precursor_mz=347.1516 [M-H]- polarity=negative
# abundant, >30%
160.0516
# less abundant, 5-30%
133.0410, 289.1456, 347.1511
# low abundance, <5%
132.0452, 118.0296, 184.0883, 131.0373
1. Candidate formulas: C20H20N4O2 (+0.7 ppm), C17H26F2O3S (+5.2 ppm), C13H25FN6S2 (+6.5 ppm), C11H27F2N4O2PS (+8.1 ppm); 62 CHNOPSFCl formulas within 10 ppm
2. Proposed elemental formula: C20H20N4O2
3. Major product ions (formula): 289.1456 C18H17N4-; 160.0516 C8H6N3O-; 132.0452 C8H6NO-; 118.0296 C7H4NO-
4. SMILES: O=C(COc1cccc(-n2cncn2)c1)NC(c1ccccc1)C1CC1
5. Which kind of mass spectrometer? Bruker timsTOF Pro 2
6. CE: 20/40/60 eV combined
7. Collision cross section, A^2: 181.8
